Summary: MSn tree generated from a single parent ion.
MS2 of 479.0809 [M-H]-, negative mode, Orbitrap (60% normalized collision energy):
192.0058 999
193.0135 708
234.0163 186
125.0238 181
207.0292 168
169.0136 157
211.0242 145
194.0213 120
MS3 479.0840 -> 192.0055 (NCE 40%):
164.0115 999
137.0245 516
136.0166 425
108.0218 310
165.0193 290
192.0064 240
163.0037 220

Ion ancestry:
C21H19O13- -(C12H15O8)-> C9H4O5-
Formula	C21H20O13
Np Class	Shikimates and Phenylpropanoids / Coumarins / Isocoumarins
Smiles	COc1c(O)cc2c(c1O)C1OC(COC(=O)c3cc(O)c(O)c(O)c3)C(O)C(O)C1OC2=O
Name	11-o-Galloylbergenin
